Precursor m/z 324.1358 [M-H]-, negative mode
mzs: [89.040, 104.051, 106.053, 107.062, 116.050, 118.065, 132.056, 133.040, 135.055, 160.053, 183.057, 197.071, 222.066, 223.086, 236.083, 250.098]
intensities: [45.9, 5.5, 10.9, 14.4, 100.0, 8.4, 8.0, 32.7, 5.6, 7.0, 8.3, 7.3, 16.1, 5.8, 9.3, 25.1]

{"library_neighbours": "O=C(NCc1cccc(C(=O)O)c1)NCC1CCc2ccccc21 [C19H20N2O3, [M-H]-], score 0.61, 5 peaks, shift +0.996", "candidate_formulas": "C9H21FN7O3P (+1.0 ppm), C18H19N3O3 (+1.3 ppm), C13H28ClN3S2 (+5.4 ppm), C13H25FNO5P (-7.3 ppm), C14H25ClFNO4 (-7.8 ppm); 38 CHNOPSFCl formulas within 10 ppm", "formula": "C18H19N3O3", "fragments": "250.098 C15H12N3O-; 222.066 C13H8N3O-; 133.040 C7H5N2O-; 116.050 C8H6N-; 89.040 C7H5-", "rdbe": "11", "groups": "carboxylic acid, amide, benzene ring, pyrazole", "smiles": "CCn1cc(C(=O)N2Cc3ccc(C(=O)O)cc3C2)c(C2CC2)n1", "instrument": "Bruker timsTOF Pro 2", "collision_energy": "60 eV", "ccs": "196.1"}
